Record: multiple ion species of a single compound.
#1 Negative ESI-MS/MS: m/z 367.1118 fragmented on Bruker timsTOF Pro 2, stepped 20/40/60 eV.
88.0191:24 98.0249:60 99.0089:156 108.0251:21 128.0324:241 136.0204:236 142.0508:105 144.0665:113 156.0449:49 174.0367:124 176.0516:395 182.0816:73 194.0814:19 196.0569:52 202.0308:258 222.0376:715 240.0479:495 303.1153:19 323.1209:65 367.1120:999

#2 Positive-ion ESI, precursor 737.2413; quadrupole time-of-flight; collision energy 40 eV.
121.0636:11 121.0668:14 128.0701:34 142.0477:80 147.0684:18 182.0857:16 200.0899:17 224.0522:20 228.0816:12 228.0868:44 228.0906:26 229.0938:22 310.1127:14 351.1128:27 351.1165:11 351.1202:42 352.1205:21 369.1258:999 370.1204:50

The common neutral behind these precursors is 368.1191 from 367.1118 as [M-H]-; 368.1170 from 737.2413 as [2M+H]+.
- What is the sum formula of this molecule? C17H18F2N2O5
- For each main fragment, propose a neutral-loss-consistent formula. from the [2M+H]+ precursor, 369.1258 C17H19F2N2O5+; 228.0868 C10H14NO5+; 128.0701 C6H10NO2+
- Can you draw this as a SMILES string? O=C(O)CC1CN(C(=O)C2CC(=O)N(c3ccc(F)cc3F)C2)CCO1
